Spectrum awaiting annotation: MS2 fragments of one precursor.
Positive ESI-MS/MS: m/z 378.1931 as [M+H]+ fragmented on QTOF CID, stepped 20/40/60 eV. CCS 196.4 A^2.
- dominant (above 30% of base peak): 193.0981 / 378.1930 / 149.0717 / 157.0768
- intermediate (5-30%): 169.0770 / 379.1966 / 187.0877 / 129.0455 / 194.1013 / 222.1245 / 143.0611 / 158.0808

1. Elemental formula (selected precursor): C21H24N5O2+
2. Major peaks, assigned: 222.1245 C11H16N3O2+; 193.0981 C10H13N2O2+; 187.0877 C11H11N2O+; 169.0770 C11H9N2+; 157.0768 C10H9N2+; 149.0717 C8H9N2O+; 143.0611 C9H7N2+; 129.0455 C8H5N2+
3. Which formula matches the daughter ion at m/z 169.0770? C11H9N2+
4. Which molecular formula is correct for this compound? C21H23N5O2
5. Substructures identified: amide, benzene ring, pyrazole
6. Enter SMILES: CC1Cc2c(C(=O)N3CC(c4cnc5ccccc5n4)C3)nn(C)c2C(C)O1
7. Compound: rac-2-{1-[(5R,7S)-1,5,7-trimethyl-1H,4H,5H,7H-pyrano[3,4-c]pyrazole-3-carbonyl]azetidin-3-yl}quinoxaline
